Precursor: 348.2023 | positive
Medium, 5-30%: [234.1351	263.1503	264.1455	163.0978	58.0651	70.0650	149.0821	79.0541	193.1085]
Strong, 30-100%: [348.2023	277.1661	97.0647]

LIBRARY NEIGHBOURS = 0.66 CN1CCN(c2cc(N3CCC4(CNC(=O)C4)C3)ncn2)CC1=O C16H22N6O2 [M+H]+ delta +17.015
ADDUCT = [M+H]+
FORMULA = C17H25N5O3
SMILES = CN1CCN(c2cc(N3CCOC4(CCCOC4)C3)ncn2)CC1=O
INSTRUMENT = Orbitrap ID-X
COLLISION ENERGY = merged NCE 20/45/60
